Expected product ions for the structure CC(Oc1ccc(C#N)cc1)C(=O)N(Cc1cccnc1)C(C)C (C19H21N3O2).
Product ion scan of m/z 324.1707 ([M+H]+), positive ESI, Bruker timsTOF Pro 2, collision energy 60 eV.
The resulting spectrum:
strong (>30%): 93.0574 [C6H7N+] 106.0653 [C7H8N+]
medium (5-30%): 79.0418 [C5H5N+] 80.0491 [C5H6N+] 92.0495 [C6H6N+] 107.0670 108.0812 [C7H10N+] 117.0577 [C8H7N+] 132.0809 [C9H10N+] 134.0838 [C8H10N2+] 149.1075 [C9H13N2+]
weak (<5%): 135.0553 [C7H7N2O+]
